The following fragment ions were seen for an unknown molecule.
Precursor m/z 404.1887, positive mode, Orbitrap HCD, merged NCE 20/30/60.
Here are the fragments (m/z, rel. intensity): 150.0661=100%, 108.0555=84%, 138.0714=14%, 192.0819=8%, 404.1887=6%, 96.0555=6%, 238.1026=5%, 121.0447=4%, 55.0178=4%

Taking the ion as [M+H]+, the neutral mass is 404.1887 - 1.0073 = 403.1814 Da.
Of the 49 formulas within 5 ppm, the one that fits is C23H22FN5O (+1.5 ppm, RDBE 15).
Interpretation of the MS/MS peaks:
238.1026 C16H13FN+, loss of C7H10N4O
192.0819 C11H11FNO+, loss of C12H12N4
150.0661 C7H8N3O+, loss of C16H15FN2
138.0714 C8H9FN+, loss of C15H14N4O
121.0447 C8H6F+, loss of C15H17N5O
108.0555 C5H6N3+, loss of C18H17FN2O
96.0555 C4H6N3+, loss of C19H17FN2O
55.0178 C3H3O+, loss of C20H20FN5
Final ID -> O=C(CCNc1ncccn1)NCC(c1ccc(F)cc1)c1c[nH]c2ccccc12 | C23H22FN5O
